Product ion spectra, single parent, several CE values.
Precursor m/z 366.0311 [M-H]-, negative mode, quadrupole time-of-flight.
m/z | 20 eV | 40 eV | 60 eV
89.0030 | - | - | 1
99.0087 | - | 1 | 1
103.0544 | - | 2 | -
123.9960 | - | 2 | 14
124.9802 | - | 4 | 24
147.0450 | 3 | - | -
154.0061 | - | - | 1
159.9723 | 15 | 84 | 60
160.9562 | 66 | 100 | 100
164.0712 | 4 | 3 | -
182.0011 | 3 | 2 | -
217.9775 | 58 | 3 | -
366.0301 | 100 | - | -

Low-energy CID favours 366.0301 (C17H14Cl2NO4-), whereas high-energy CID favours 160.9562 (C6H3Cl2O-).
Fragments: 217.9775 C8H6Cl2NO2-; 160.9562 C6H3Cl2O-; 124.9802 C6H2ClO-
Formula: C17H15Cl2NO4
Smiles: O=C(O)CC(NC(=O)COc1ccc(Cl)cc1Cl)c1ccccc1
